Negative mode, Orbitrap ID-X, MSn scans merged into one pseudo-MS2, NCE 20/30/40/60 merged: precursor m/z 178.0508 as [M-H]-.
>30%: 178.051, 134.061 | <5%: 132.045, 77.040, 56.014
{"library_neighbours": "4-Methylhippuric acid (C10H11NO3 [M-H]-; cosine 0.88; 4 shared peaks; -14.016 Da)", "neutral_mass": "179.0582", "formula": "C9H9NO3", "fragments": "134.061 C8H8NO-; 132.045 C8H6NO-", "np_class": "Amino acids and Peptides > Small peptides > Aminoacids", "groups": "carboxylic acid; amide; benzene ring", "name": "Hippuric acid", "smiles": "O=C(O)CNC(=O)c1ccccc1", "main_genus": "Homo"}
